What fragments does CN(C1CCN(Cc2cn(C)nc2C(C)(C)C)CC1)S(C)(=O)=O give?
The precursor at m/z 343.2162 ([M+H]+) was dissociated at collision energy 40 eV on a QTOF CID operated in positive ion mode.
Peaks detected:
| m/z | intensidad (%) | asignación |
| :-: | :-: | :-: |
| 97.077 | 8 | C5H9N2+ |
| 109.077 | 15 | C6H9N2+ |
| 123.092 | 2 | C7H11N2+ |
| 151.124 | 100 | C9H15N2+ |
